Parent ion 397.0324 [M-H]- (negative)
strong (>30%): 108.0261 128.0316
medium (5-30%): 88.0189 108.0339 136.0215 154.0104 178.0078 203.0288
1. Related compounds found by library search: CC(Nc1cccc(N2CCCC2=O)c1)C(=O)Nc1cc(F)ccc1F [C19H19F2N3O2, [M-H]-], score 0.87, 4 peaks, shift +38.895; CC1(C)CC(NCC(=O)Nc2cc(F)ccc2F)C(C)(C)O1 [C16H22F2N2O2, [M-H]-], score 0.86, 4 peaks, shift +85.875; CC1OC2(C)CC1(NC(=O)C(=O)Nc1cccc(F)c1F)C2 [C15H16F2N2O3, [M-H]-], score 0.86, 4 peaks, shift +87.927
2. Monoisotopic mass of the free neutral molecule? 398.0400
3. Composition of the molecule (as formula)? C18H14Cl2F2N2O2
4. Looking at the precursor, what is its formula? C18H13Cl2F2N2O2-
5. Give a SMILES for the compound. O=C(Nc1cc(F)ccc1F)C1CCCN1C(=O)c1cc(Cl)ccc1Cl
6. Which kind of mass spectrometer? Bruker timsTOF Pro 2
7. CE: 60 eV
8. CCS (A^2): 181.9
